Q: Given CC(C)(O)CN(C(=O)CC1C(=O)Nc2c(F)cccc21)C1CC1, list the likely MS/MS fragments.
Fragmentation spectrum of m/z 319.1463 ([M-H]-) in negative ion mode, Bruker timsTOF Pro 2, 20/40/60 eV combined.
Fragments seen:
(114.0337, 2)|(134.0414, 35)|(162.0360, 33)|(164.0508, 2)|(190.0311, 39)|(319.1466, 100)
